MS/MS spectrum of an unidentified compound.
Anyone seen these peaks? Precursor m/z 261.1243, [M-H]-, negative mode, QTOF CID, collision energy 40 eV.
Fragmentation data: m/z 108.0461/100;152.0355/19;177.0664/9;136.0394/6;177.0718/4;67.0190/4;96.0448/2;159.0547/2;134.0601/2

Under [M-H]-, neutral M equals 261.1243 + 1.0073 = 262.1316 Da.
13 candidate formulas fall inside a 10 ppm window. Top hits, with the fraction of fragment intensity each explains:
C14H18N2O3 -0.6 ppm, 97%
C7H18N8OS -3.2 ppm, 96%
C8H19N6O2P +3.3 ppm, 97%
Result: C14H18N2O3 (-0.6 ppm, RDBE 7). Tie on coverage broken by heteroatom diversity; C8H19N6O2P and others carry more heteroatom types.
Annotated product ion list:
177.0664 C9H9N2O2-, loss of C5H8O
136.0394 C7H6NO2-, loss of C7H11NO
108.0461 C6H6NO-, loss of C8H11NO2
67.0190 C4H3O-, loss of C10H14N2O2
Substructures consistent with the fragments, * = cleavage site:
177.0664 *CCN(*)C(=O)c1ccc(C)[nH]c1=O
136.0394 *C(=O)c1ccc(C)[nH]c1=O
108.0461 *c1ccc(C)[nH]c1=O
Candidate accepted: Cc1ccc(C(=O)N2CCOC3CCCC32)c(=O)[nH]1, C14H18N2O3.
